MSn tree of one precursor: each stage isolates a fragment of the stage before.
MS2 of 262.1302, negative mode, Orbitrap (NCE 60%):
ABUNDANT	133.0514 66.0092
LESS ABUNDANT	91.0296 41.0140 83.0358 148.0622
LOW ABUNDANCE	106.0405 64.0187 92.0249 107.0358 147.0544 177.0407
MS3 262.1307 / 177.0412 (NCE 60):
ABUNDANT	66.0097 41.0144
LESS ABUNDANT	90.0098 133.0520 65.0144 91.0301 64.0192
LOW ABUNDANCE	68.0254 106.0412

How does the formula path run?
C12H16N5O2-, minus C5H11N gives C7H5N4O2-
Precursor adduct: [M-H]-. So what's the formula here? C12H17N5O2. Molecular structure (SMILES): CCCCC(Nc1cc(C)nc2ncnn12)C(=O)O.
